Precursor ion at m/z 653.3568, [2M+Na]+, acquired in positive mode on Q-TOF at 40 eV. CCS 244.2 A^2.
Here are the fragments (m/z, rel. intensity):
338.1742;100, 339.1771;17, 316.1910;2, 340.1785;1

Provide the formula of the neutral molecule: C19H25NO3
